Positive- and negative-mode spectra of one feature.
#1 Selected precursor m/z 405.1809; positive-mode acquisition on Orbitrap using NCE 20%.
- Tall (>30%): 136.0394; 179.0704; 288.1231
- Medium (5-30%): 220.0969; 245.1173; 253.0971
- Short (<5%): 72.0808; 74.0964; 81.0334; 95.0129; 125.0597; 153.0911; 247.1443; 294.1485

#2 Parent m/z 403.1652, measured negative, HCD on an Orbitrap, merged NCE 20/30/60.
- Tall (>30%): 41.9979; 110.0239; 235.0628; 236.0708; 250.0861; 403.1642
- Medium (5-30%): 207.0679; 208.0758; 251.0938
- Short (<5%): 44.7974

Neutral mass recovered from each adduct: 404.1736 from 405.1809 as [M+H]+, 404.1725 from 403.1652 as [M-H]-.
formula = C24H24N2O4
fragments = from the [M+H]+ precursor, 288.1231 C16H18NO4+, 253.0971 C15H13N2O2+, 220.0969 C12H14NO3+, 136.0394 C7H6NO2+, 95.0129 C5H3O2+
smiles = CCOc1ccc(C(CNC(=O)c2ccco2)c2c[nH]c3ccccc23)cc1OC
